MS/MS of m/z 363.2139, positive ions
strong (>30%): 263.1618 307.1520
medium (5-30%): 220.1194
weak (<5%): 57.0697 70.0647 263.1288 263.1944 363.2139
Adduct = [M+H]+
Formula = C17H26N6O3
Fragments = 307.1520 C13H19N6O3+, 263.1618 C12H19N6O+, 220.1194 C10H14N5O+, 70.0647 C4H8N+, 57.0697 C4H9+
Diagnostic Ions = 57.0697 = butyl cation
Groups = methoxy, carbamate, piperazine, imidazole, pyrimidine
Smiles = O(C(=O)N1CCN(c2ncnc3c2ncn3CCOC)CC1)C(C)(C)C
Name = tert-butyl 4-[9-(2-methoxyethyl)-9H-purin-6-yl]piperazine-1-carboxylate
Instrument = Orbitrap ID-X
Collision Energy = NCE 20
